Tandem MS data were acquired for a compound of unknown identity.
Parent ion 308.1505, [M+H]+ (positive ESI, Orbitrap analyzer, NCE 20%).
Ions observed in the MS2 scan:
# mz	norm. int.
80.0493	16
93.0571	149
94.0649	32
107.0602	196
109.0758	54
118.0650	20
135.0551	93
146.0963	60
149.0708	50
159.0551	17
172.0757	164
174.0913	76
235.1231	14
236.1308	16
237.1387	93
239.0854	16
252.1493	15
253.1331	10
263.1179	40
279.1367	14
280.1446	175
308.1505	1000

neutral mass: 307.1433
precursor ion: C17H18N5O+
fragments: 135.0551 C7H7N2O+; 107.0602 C6H7N2+; 93.0571 C6H7N+
formula: C17H17N5O
rdbe: 12
groups: amide, benzene ring, pyridine
smiles: CCc1ccc(-n2cc(C(=O)NCc3ccncc3)nn2)cc1
